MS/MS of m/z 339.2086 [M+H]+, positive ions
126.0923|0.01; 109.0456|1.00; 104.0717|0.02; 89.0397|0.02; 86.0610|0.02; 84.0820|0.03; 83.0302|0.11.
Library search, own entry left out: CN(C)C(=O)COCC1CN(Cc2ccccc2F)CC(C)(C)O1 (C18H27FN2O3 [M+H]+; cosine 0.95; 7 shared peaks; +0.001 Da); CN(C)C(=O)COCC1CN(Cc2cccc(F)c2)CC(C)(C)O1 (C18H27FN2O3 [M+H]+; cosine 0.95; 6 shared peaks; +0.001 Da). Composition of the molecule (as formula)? C18H27FN2O3. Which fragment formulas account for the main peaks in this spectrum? 109.0456 C7H6F+, 84.0820 C5H10N+. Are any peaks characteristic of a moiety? 109.0456 = fluorobenzyl. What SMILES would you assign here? CN(C)C(=O)COCC1CN(Cc2ccc(F)cc2)CC(C)(C)O1. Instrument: Bruker timsTOF Pro 2. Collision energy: 60 eV. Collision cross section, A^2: 181.1.
